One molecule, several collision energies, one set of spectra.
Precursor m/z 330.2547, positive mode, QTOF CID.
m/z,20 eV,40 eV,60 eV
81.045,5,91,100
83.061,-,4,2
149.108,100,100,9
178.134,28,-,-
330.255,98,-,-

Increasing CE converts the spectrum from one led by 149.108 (C9H13N2+) to one led by 81.045 (C4H5N2+).
Question: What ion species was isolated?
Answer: [M+H]+
Question: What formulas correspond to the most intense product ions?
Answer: 178.134 C10H16N3+; 149.108 C9H13N2+; 81.045 C4H5N2+
Question: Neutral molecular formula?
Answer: C20H31N3O
Question: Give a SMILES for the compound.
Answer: c1(CN2CC3(CCC3)C2C2CCOCC2)ccn(C2CCCC2)n1
Question: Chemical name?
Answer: 2-[(1-cyclopentyl-1H-pyrazol-3-yl)methyl]-1-(oxan-4-yl)-2-azaspiro[3.3]heptane
